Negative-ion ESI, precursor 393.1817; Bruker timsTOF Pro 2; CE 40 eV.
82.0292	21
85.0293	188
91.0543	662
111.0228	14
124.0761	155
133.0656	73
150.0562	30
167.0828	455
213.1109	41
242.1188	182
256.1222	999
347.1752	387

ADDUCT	[M+HCOO]-
NEUTRAL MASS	348.1838
FORMULA	C22H24N2O2
FRAGMENTS	347.1752 C22H23N2O2-; 256.1222 C15H16N2O2-; 242.1188 C15H16NO2-; 167.0828 C8H11N2O2-; 150.0562 C8H8NO2-; 133.0656 C9H9O-; 124.0761 C7H10NO-; 91.0543 C7H7-
GROUPS	amide, benzene ring
SMILES	Cc1noc(C)c1CCC(=O)NC(Cc1ccccc1)c1ccccc1
